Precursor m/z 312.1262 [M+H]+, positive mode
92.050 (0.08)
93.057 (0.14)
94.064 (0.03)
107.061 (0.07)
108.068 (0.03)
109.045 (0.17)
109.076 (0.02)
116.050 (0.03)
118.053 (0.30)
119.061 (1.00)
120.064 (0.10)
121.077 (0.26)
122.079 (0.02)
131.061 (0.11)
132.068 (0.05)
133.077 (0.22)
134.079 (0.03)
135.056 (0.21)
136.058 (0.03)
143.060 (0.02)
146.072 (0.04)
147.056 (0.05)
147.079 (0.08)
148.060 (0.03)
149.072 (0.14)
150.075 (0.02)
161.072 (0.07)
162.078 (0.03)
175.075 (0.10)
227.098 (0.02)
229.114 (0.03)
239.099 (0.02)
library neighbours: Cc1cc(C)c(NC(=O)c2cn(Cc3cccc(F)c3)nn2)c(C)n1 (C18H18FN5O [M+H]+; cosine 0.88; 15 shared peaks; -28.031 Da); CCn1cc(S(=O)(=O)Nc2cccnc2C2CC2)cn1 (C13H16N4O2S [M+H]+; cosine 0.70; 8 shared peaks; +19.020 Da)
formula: C16H14FN5O
fragments: 135.056 C7H7N2O+, 119.061 C7H7N2+, 109.045 C7H6F+, 107.061 C6H7N2+, 92.050 C6H6N+
groups: amide; benzene ring; pyridine; aryl fluoride
smiles: Cc1ncccc1NC(=O)c1cn(Cc2cccc(F)c2)nn1
name: 1-[(3-fluorophenyl)methyl]-N-(2-methylpyridin-3-yl)-1H-1,2,3-triazole-4-carboxamide
instrument: Bruker timsTOF Pro 2
collision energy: 40 eV
ccs: 180.8
